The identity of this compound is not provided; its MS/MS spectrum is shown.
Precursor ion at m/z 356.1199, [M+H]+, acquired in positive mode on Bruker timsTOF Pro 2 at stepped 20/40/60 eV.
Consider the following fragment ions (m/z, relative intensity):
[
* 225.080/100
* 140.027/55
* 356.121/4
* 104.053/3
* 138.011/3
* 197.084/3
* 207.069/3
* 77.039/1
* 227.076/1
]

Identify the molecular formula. C16H22ClN3O2S
What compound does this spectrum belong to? (2S)-2-amino-N-[1-(2-chlorophenyl)-2-oxopyrrolidin-3-yl]-N-methyl-4-(methylsulfanyl)butanamide
Structure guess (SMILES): CSCCC(N)C(=O)N(C)C1CCN(c2ccccc2Cl)C1=O
